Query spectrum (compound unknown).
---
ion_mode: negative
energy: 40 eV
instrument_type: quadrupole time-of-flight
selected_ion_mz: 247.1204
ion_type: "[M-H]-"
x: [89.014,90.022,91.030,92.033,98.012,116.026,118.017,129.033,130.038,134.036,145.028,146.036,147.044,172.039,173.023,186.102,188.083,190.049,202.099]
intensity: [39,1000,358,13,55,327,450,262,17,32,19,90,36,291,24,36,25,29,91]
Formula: C12H16N4O2
Smiles: CC(C)(C)C(NC(=O)c1cc(C#N)c[nH]1)C(N)=O
